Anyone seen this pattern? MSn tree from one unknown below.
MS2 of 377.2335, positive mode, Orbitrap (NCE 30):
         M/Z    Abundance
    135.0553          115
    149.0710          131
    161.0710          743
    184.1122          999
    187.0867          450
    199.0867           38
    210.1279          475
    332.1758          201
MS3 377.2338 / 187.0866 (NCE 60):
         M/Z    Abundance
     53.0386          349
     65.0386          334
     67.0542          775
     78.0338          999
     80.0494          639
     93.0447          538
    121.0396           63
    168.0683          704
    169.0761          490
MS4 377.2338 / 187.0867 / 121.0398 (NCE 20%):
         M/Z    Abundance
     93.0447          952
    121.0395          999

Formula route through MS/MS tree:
C23H29N4O+, minus C12H18N2 gives C11H11N2O+, minus C5H6 gives C6H5N2O+
Adduct: [M+H]+
Formula: C23H28N4O
Smiles: CCc1cccc2c(C3CCN(c4ncccc4C(=O)N(C)C)CC3)c[nH]c12
